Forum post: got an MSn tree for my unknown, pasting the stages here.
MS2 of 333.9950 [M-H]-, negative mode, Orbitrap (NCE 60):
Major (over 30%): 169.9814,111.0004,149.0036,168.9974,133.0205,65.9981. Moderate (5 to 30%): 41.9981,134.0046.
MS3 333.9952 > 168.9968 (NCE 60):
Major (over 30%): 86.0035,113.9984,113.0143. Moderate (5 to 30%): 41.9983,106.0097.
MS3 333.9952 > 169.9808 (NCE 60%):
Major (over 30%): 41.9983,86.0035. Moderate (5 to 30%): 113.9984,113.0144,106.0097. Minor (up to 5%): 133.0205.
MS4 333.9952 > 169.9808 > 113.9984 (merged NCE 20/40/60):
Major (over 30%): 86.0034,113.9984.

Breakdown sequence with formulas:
C15H7Cl2FN3O- -(C8H4ClNO)-> C7H3ClFN2-
Elemental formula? C15H8Cl2FN3O. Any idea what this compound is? SC99. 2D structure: N#CC(=NNc1ccc(F)c(Cl)c1)C(=O)c1ccc(Cl)cc1.
